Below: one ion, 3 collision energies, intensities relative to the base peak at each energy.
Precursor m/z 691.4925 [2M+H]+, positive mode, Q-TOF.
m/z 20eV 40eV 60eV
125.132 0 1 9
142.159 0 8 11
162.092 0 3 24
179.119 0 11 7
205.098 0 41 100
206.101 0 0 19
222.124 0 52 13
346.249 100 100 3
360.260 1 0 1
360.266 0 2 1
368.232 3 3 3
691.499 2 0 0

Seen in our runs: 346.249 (C20H32N3O2+) tops the low-energy scan, 205.098 (C11H13N2O2+) tops the high-energy scan.
formula	C20H31N3O2
smiles	CC(=O)Nc1ccc(CCNC(=O)NC2CCC(C)(C)CC2C)cc1
